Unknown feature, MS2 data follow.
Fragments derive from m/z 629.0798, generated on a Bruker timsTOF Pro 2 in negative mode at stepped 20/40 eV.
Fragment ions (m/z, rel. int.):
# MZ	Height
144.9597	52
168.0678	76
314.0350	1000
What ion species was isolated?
[2M-H]-
Elemental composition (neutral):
C14H15Cl2NO3
Which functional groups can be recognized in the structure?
carboxylic acid; amide; benzene ring; aryl chloride
SMILES:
O=C(NC1CCC(C(=O)O)CC1)c1cccc(Cl)c1Cl
